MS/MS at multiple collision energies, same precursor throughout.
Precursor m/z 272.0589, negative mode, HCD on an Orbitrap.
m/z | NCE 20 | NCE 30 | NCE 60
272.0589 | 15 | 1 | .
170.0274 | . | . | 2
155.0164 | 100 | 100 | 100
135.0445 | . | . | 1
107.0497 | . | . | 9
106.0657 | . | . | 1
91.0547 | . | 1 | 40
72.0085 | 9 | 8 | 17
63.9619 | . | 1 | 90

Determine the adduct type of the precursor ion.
[M-H]-
Annotated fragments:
91.0547 C7H7-, 72.0085 C2H2NO2-, 63.9619 O2S-
Neutral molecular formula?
C11H15NO5S
Structural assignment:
Cc1ccc(S(=O)(=O)NC(C(=O)O)C(C)O)cc1
